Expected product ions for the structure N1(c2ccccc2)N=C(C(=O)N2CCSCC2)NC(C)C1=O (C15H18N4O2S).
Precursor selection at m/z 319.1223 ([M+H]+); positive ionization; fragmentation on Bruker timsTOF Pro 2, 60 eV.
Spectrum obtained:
<peaks>
160.0870 142 <C9H10N3+>
146.0602 95 <C9H8NO+>
130.0333 356 <C5H8NOS+>
119.0607 242 <C7H7N2+>
118.0531 218 <C7H6N2+>
102.0397 37
102.0015 97 <C3H4NOS+>
92.0500 999 <C6H6N+>
91.0548 123
91.0417 37 <C6H5N+>
87.0266 237 <C4H7S+>
85.0105 72 <C4H5S+>
77.0389 119 <C6H5+>
70.0288 344 <C3H4NO+>
69.0445 105 <C3H5N2+>
65.0387 248
</peaks>
